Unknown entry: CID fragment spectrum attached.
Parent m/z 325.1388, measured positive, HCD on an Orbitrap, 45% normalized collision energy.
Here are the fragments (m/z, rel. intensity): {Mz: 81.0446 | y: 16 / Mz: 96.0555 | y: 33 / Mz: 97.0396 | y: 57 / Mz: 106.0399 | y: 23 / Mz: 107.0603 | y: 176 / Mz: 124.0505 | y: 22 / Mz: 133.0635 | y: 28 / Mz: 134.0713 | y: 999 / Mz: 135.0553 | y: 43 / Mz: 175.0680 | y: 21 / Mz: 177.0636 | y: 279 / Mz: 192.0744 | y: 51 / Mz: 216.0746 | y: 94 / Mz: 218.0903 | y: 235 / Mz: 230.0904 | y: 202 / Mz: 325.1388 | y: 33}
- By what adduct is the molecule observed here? [M+H]+
- Note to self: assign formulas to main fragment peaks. 230.0904 C10H11F3N3+, 218.0903 C9H11F3N3+, 134.0713 C7H8N3+
- What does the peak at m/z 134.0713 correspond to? C7H8N3+
- From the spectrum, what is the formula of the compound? C14H15F3N6
- Substructures: aniline nitrogen, pyrimidine, trifluoromethyl
- Deduced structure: Cc1nc(N(C)C2CN(c3cnccn3)C2)cc(C(F)(F)F)n1
